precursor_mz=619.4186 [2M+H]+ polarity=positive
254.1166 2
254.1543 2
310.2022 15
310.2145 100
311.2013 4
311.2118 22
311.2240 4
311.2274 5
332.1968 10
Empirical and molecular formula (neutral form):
C16H27N3O3
Calculated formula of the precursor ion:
C32H55N6O6+
Q: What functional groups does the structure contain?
ester; amide; methoxy; pyrazole
Which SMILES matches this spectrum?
COC(=O)C(C)(C)NC(=O)c1cc(C(C)C)n(C(C)(C)C)n1
Instrument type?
Bruker timsTOF Pro 2
Collision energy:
20 eV
CCS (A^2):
252.0
